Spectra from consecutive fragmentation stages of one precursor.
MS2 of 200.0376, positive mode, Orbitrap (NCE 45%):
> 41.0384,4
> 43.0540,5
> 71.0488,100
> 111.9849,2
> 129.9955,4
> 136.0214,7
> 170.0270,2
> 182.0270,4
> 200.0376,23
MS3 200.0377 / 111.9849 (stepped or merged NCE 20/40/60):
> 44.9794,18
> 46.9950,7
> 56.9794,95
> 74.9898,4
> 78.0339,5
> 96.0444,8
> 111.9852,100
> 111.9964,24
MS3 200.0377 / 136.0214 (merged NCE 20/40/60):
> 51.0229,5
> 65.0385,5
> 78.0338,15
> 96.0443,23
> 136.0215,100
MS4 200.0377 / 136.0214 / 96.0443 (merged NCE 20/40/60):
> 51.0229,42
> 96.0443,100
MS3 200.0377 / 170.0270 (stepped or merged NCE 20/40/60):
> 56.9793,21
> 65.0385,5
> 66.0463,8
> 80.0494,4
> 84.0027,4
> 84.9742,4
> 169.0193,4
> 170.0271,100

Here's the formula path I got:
C8H10NO3S+, minus C4H8O2 gives C4H2NOS+
C8H10NO3S+, minus CH4O3 gives C7H6NS+
C8H10NO3S+, minus CH2O gives C7H8NO2S+
Which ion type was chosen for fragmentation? [M+H]+. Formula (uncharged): C8H9NO3S. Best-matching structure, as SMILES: c1(C2CCCO2)nc(C(=O)O)cs1.
